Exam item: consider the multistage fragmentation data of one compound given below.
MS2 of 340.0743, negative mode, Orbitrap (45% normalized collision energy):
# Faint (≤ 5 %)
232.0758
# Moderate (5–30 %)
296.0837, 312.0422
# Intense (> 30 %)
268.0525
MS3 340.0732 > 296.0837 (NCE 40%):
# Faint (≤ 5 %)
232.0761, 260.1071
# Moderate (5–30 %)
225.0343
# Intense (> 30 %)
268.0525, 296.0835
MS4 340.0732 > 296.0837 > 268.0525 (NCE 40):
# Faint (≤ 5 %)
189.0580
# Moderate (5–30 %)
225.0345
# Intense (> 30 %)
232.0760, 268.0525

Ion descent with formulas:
C19H15ClNO3- -(CO2)-> C18H15ClNO- -(C2H4)-> C16H11ClNO-
So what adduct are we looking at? [M-H]-. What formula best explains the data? C19H16ClNO3. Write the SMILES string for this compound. O=C(O)c1c[nH]c2cc(Cl)c(-c3ccc(C4(O)CCC4)cc3)cc12.
